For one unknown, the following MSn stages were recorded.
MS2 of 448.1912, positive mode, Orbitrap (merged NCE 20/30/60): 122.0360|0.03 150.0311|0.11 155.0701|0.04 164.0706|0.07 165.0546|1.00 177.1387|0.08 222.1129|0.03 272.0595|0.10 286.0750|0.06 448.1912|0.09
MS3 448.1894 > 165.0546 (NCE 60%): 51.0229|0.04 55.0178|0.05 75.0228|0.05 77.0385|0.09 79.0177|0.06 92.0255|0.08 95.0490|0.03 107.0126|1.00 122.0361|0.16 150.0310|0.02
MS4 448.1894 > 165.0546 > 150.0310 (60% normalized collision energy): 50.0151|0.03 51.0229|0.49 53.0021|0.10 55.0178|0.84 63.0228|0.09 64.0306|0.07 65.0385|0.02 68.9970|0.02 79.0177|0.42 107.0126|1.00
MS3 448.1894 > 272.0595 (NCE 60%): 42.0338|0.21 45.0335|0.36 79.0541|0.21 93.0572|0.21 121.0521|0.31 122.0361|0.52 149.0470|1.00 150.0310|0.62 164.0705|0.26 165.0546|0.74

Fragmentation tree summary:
C22H30N3O5S+ -(C13H21N3O2S)-> C9H9O3+ -(CH3)-> C8H6O3+
C22H30N3O5S+ -(C11H16N2)-> C11H14NO5S+
adduct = [M+H]+
formula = C22H29N3O5S
smiles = O=S(=O)(CCNC(=O)c1c(OC)cccc1OC)N1CCN(Cc2ccccc2)CC1
